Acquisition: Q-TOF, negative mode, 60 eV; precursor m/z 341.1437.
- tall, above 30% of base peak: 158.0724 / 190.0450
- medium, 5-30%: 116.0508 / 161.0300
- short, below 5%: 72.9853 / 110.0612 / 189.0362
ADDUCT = [M-H]-
FORMULA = C18H22N4OS
RDBE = 10
GROUPS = nitrile, thioether, benzene ring
SMILES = Cc1ccc(-c2nnc(SCCCC3(C#N)CCOCC3)[nH]2)cc1
NAME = 4-(3-{[5-(4-methylphenyl)-4H-1,2,4-triazol-3-yl]sulfanyl}propyl)oxane-4-carbonitrile
